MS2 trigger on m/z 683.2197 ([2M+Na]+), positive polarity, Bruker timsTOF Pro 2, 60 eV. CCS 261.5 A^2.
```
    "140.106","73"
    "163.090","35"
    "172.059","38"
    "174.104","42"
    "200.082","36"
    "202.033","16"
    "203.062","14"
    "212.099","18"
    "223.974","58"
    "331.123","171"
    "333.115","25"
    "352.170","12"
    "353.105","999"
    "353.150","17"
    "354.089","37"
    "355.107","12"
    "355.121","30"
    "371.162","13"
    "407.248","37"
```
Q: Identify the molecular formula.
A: C16H18N4O2S
Q: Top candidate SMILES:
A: CC(C)c1nc(NS(=O)(=O)c2cccc3ccccc23)n(C)n1
